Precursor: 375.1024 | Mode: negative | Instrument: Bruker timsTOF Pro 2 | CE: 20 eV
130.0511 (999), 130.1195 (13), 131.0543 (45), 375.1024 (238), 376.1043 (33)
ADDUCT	[M-H]-
CANDIDATE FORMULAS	C18H20N2O5S (+1.0 ppm), C14H24F3O4PS (+3.1 ppm), C18H17FN2O6 (+6.9 ppm), C24H13FN4 (-7.3 ppm); 137 CHNOPSFCl formulas within 10 ppm
FORMULA	C18H20N2O5S
FRAGMENTS	130.0511 C5H8NO3-
SMILES	c1sc(-c2ccc(OCC)cc2)nc1CC(=O)N1CCOC(C(=O)O)C1
NAME	4-{2-[2-(4-ethoxyphenyl)-1,3-thiazol-4-yl]acetyl}morpholine-2-carboxylic acid
